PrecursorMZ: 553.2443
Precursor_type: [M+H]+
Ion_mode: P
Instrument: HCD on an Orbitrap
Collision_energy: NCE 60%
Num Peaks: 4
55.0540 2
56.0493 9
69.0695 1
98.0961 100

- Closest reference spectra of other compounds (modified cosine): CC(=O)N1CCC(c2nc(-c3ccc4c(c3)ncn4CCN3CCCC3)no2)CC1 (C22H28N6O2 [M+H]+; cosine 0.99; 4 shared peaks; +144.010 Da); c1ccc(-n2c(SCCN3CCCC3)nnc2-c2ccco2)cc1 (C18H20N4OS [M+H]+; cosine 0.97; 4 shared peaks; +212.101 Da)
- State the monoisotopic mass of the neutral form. 552.2373
- Possible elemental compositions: C32H32N4O5 (-0.4 ppm), C37H35ClF2 (-4.5 ppm), C24H33FN6O8 (+4.8 ppm); 220 CHNOPSFCl formulas within 5 ppm
- Based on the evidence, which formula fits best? C32H32N4O5
- RDBE: 19
- Write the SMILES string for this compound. Cc1ccc(NC(=O)c2ccc3c(c2)OCCO3)cc1NC(=O)c1ccc2nc(OCCN3CCCC3)ccc2c1
